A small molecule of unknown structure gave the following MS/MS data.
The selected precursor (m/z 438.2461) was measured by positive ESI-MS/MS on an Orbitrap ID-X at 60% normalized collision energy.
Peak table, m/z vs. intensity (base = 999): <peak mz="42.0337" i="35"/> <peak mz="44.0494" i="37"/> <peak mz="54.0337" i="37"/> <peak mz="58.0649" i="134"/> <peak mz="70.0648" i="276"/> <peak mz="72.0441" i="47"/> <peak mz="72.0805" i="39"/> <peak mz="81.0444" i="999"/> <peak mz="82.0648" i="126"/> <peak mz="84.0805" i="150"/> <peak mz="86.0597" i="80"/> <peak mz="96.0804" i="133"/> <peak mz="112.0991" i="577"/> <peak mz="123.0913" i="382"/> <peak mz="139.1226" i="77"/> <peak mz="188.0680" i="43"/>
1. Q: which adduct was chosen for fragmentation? [M+H]+
2. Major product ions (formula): 123.0913 C7H11N2+, 112.0991 C6H12N2+, 84.0805 C5H10N+, 81.0444 C4H5N2+, 70.0648 C4H8N+
3. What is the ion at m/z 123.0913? C7H11N2+
4. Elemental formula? C22H30F3N5O
5. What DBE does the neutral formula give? 9
6. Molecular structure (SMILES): N1(C(C)C(=O)Nc2ccccc2C(F)(F)F)CCCN(Cc2nccn2C(C)C)CC1
